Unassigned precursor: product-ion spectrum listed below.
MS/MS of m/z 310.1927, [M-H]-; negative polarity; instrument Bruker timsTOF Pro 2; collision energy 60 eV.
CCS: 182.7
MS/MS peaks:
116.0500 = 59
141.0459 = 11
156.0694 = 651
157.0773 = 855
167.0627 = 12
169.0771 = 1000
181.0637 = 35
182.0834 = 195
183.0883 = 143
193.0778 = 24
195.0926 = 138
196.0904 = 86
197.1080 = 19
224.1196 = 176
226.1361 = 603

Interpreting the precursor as [M-H]- gives M = 310.1927 + 1.0073, i.e. 311.2000 Da.
Neutral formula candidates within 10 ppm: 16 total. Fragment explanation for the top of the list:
C19H25N3O +0.7 ppm, 89%
C9H23F2N9O +2.0 ppm, 70%
C12H22FN9 +5.6 ppm, 49%
Highest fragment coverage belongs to C19H25N3O, which deviates by +0.7 ppm and has RDBE 9.
Product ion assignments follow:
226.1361 C14H16N3-, loss of C5H8O
224.1196 C14H14N3-, loss of C5H10O
195.0926 C13H11N2-, loss of C6H13NO
182.0834 C12H10N2-, loss of C7H14NO
169.0771 C11H9N2-, loss of C8H15NO
157.0773 C10H9N2-, loss of C9H15NO
156.0694 C10H8N2-, loss of C9H16NO
116.0500 C8H6N-, loss of C11H18N2O
Pretty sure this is 3-methyl-1-[3-(4-phenyl-1H-imidazol-2-yl)piperidin-1-yl]butan-1-one, C19H25N3O, SMILES CC(C)CC(=O)N1CCCC(c2nc(-c3ccccc3)c[nH]2)C1.
